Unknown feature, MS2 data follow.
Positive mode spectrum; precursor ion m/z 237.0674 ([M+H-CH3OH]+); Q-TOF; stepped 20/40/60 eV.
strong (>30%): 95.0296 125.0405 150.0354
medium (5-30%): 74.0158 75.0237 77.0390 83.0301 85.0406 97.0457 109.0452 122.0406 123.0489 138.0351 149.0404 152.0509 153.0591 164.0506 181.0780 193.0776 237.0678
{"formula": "C12H13FN2O4", "smiles": "COCc1nn(CCOc2ccc(F)cc2)c(=O)o1", "name": "3-[2-(4-fluorophenoxy)ethyl]-5-(methoxymethyl)-2,3-dihydro-1,3,4-oxadiazol-2-one"}
